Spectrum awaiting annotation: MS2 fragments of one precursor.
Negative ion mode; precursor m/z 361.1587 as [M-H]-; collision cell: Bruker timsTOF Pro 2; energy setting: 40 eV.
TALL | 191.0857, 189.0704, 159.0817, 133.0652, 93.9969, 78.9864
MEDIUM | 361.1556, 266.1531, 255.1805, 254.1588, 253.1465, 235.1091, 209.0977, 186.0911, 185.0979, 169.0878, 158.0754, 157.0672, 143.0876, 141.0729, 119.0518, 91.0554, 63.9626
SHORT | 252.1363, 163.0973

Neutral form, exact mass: 362.1664. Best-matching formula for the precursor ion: C19H25N2O3S-. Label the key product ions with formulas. 191.0857 C7H15N2O2S-, 159.0817 C11H11O-, 93.9969 CH4NO2S-. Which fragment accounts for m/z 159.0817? C11H11O-. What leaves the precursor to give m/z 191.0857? C12H10O. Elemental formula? C19H26N2O3S. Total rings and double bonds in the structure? 8. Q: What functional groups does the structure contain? tertiary amine, sulfonamide, benzene ring, piperidine, furan. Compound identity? N-[(1-{[5-(4-methylphenyl)furan-2-yl]methyl}piperidin-2-yl)methyl]methanesulfonamide. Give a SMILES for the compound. Cc1ccc(-c2ccc(CN3CCCCC3CNS(C)(=O)=O)o2)cc1.
